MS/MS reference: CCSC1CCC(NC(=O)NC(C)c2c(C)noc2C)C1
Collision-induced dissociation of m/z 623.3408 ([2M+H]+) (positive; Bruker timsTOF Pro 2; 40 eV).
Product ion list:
[
172.0802:100
189.1068:44
124.0767:37
146.0999:22
312.1728:11
215.1232:10
153.1042:7
127.0860:7
129.0751:6
129.0713:5
250.1584:3
167.0856:2
]
Ion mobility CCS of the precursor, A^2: 249.2
